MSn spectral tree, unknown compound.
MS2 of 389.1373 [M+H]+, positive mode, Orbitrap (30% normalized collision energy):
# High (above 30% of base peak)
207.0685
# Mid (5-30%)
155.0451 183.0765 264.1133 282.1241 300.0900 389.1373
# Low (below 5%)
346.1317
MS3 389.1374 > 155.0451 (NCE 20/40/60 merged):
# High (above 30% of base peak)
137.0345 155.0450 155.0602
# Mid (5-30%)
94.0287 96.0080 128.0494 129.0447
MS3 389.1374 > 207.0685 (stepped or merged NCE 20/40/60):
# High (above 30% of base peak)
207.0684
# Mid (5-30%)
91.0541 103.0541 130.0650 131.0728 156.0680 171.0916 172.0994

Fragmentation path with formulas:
C19H22ClN4O3+ -(C13H15ClN2)-> C6H7N2O3+
C19H22ClN4O3+ -(C8H10N2O3)-> C11H12ClN2+
1. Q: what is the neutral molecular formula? C19H21ClN4O3
2. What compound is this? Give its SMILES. CCOC(=O)C1=C(C)NC(=O)NC1c1c(C)nn(-c2ccc(C)cc2)c1Cl
